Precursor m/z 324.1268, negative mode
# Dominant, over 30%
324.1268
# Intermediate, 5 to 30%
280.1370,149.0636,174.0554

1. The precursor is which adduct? [M-H]-
2. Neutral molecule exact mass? 325.1348
3. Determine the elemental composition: C16H23NO4S
4. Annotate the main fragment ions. 280.1370 C15H22NO2S-; 174.0554 C10H8NO2-; 149.0636 C6H13O2S-
5. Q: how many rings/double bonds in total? 6
6. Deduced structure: CC(C)(C)CCS(=O)(=O)Nc1ccc(C2CC2C(=O)O)cc1
7. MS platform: Orbitrap ID-X
8. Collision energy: 20% (normalized)
